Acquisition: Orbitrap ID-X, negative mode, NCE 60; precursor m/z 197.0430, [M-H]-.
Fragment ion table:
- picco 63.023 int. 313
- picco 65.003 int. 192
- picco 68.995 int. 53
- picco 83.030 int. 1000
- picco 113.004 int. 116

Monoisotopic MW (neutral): 198.0504. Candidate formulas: C13H10S (-0.2 ppm), C7H9F3O3 (-0.5 ppm), C5H14N2O2S2 (+3.1 ppm). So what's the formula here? C7H9F3O3. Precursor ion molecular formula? C7H8F3O3-. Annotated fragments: 113.004 C5H2FO2-, 65.003 C4HO-, 63.023 C5H3-. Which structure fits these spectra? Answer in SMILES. CC1OCC(C(F)(F)F)C1C(=O)O.
